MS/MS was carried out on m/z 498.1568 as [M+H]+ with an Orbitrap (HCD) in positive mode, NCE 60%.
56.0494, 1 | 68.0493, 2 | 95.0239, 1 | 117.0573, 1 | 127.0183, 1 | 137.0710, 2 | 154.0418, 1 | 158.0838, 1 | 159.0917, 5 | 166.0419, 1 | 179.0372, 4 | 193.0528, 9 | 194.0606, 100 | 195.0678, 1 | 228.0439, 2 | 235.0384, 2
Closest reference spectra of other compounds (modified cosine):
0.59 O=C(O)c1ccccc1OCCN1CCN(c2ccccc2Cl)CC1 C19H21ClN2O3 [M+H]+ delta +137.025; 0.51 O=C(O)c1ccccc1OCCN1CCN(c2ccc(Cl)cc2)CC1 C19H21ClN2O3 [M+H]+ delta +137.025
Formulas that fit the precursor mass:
C19H30ClF2N5O2S2 (-0.5 ppm), C21H28ClN5O5S (-0.9 ppm), C20H34ClFN3O2PS2 (-1.5 ppm); 180 CHNOPSFCl formulas within 5 ppm
Write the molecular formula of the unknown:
C21H28ClN5O5S
Which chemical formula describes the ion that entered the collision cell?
C21H29ClN5O5S+
Total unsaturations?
10
Enter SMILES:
c1ccc(Cl)c(N2CCN(S(=O)(=O)c3nn(CCC)cc3C(=O)NCC(=O)OCC)CC2)c1
Q: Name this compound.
ETHYL 2-[(3-{[4-(2-CHLOROPHENYL)PIPERAZIN-1-YL]SULFONYL}-1-PROPYL-1H-PYRAZOL-4-YL)FORMAMIDO]ACETATE
